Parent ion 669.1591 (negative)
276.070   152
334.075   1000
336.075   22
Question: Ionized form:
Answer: [2M-H]-
Question: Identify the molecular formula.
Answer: C16H17NO5S
Question: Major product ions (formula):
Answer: 334.075 C16H16NO5S-; 276.070 C14H14NO3S-
Question: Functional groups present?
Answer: carboxylic acid, aniline nitrogen, sulfonamide, benzene ring
Question: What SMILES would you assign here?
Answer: Cc1ccc(NS(=O)(=O)c2ccc(OCC(=O)O)cc2)cc1C
Question: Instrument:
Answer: Bruker timsTOF Pro 2
Question: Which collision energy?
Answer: 20 eV
Question: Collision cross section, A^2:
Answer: 238.8
